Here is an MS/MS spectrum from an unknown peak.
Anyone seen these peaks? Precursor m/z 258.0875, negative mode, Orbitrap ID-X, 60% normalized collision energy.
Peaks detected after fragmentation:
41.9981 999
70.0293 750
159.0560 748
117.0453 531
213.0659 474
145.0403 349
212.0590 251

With [M-H]- as the ion type, we get M = 258.0875 + 1.0073 = 259.0948.
5 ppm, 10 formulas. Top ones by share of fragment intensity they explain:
C8H14ClN7O -0.2 ppm, 85%
C7H14N7O2P +0.5 ppm, 94%
C9H17F3NO2P -0.5 ppm, 54%
C13H13N3O3 -3.5 ppm, 100%
C6H18FN5OS2 +4.2 ppm, 56%
Scoring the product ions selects C13H13N3O3 (mass error -3.5 ppm, RDBE 9).
So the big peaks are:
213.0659 C12H9N2O2-, loss of formamide (or NH3 + CO) (CH3NO)
159.0560 C9H7N2O-, loss of C4H5NO2
117.0453 C7H5N2-, loss of C6H7NO3
70.0293 C3H4NO-, loss of C10H8N2O2
41.9981 CNO-, loss of C12H12N2O2; cyanate
Substructure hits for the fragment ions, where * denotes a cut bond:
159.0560 *C(*)N1Cc2c(N)cccc2C1=O
70.0293 *CCC(=O)N*
Spectrum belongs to Lenalidomide (C13H13N3O3); structure given as Nc1cccc2c1CN(C1CCC(=O)NC1=O)C2=O.
